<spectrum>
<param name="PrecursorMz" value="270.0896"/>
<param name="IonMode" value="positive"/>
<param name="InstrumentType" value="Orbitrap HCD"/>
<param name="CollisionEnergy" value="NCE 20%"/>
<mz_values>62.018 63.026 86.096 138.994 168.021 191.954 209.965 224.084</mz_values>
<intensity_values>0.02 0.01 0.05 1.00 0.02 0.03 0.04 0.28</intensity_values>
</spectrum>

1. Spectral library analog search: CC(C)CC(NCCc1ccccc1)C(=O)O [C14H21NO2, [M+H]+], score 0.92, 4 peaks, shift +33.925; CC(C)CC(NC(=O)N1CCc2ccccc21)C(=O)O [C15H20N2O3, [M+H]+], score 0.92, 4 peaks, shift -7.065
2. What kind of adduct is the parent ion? [M+H]+
3. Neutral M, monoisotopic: 269.0819
4. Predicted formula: C13H16ClNO3
5. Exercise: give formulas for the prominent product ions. 224.084 C12H15ClNO+, 138.994 C7H4ClO+, 86.096 C5H12N+
6. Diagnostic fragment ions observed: 86.096 = leucine/isoleucine immonium
7. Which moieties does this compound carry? carboxylic acid; amide; benzene ring; aryl chloride
8. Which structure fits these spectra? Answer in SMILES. CC(C)CC(NC(=O)c1ccccc1Cl)C(=O)O
